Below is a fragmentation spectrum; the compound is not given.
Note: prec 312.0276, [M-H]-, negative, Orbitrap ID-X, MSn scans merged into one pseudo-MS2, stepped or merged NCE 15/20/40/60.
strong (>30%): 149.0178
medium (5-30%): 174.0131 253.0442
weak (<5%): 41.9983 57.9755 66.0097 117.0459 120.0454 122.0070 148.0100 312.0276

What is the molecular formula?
C15H11N3OS2
Write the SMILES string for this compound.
O=C(NC(=S)Nc1nc2ccccc2s1)c1ccccc1
